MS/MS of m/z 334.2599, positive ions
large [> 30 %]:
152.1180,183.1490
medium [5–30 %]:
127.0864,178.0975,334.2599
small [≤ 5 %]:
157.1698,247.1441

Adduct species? [M+H]+. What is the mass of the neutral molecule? 333.2529. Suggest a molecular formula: C18H31N5O. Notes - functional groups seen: tertiary amine, urea, pyridine, piperidine. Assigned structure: C1(NC(=O)NCc2cccc(N(C)C)n2)CCN(C(C)(C)C)CC1. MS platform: Orbitrap ID-X. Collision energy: 20% (normalized).
